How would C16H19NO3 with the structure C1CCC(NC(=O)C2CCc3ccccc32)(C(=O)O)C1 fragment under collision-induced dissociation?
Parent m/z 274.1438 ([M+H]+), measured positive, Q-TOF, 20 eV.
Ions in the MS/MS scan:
ProductMz INTENSITY label
=============================
84.0818   0.33      C5H10N+
117.0706  1.00      C9H9+
130.0870  0.42      C6H12NO2+
228.1389  0.14      C15H18NO+
256.1346  0.02      C16H18NO2+
274.1445  0.06      C16H20NO3+
